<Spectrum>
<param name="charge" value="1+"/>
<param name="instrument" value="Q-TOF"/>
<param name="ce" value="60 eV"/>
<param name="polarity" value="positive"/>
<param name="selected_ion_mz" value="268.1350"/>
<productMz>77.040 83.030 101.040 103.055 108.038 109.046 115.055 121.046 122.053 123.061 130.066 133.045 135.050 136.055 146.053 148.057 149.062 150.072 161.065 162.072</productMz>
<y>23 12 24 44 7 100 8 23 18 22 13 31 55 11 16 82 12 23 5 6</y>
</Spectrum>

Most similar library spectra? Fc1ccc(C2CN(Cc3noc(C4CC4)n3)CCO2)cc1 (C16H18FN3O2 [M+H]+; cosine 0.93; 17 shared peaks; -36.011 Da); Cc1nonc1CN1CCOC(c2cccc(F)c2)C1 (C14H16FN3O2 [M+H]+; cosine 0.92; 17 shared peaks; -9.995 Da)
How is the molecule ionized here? [M+H]+
Monoisotopic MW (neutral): 267.1271
What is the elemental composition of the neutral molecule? C14H18FNO3
Assign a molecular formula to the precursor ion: C14H19FNO3+
Identify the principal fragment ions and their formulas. 148.057 C9H7FN+; 135.050 C8H6FN+; 109.046 C7H6F+
Do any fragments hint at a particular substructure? 109.046 = fluorobenzyl
Substructures: carboxylic acid, tertiary amine, benzene ring, morpholine, aryl fluoride
Write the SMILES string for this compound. CC1CN(CCC(=O)O)CC(c2ccc(F)cc2)O1
